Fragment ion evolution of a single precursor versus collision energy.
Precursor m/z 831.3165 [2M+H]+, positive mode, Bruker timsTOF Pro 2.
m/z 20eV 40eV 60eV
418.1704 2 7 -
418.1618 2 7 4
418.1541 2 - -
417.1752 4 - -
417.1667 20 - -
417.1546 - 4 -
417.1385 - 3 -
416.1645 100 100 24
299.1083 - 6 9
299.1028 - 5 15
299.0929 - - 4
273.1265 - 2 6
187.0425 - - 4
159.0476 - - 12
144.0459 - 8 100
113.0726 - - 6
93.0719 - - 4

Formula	C21H25N3O4S
Smiles	O=C(c1cc2ccccc2[nH]1)N1CCN(C(=O)C2CC23CCS(=O)(=O)CC3)CC1
Name	1-[4-(1H-indole-2-carbonyl)piperazine-1-carbonyl]-6lambda6-thiaspiro[2.5]octane-6,6-dione
